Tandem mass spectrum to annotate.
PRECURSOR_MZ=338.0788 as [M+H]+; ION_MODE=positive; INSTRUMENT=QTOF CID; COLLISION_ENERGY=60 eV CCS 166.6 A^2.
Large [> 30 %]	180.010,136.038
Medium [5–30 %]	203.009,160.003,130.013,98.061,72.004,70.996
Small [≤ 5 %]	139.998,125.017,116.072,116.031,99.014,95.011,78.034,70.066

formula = C12H14F3N3O3S
groups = carboxylic acid; urea; pyrrolidine; thiazole; trifluoromethyl
smiles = Cc1csc(C(NC(=O)N2CCC(C(=O)O)C2)C(F)(F)F)n1
